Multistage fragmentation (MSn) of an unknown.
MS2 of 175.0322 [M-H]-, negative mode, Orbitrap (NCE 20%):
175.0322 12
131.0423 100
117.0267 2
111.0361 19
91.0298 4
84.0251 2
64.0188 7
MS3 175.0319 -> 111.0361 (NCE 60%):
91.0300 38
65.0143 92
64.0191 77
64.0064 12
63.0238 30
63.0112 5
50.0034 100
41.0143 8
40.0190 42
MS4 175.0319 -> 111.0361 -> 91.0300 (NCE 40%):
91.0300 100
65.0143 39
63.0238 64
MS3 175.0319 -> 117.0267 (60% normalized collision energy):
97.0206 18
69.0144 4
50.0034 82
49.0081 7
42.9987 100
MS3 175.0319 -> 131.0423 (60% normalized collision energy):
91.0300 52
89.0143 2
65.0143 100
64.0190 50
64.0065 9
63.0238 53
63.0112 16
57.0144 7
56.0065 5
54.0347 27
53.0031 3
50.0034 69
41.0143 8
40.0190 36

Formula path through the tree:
C6H5F2N2O2- -(CHFO2)-> C5H4FN2- -(FH)-> C5H3N2-
C6H5F2N2O2- -(C2H2O2)-> C4H3F2N2-
C6H5F2N2O2- -(CO2)-> C5H5F2N2-
- Which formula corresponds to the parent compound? C6H6F2N2O2
- Compound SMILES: Cn1ncc(C(=O)O)c1C(F)F
